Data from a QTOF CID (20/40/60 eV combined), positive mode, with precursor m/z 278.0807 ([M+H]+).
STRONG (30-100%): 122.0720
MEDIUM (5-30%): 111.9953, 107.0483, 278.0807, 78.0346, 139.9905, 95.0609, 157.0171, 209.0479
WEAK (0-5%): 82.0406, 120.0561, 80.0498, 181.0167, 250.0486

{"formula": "C12H12ClN5O", "rdbe": "9", "smiles": "O=C(NC1(c2nnc[nH]2)CCC1)c1ccc(Cl)cn1"}
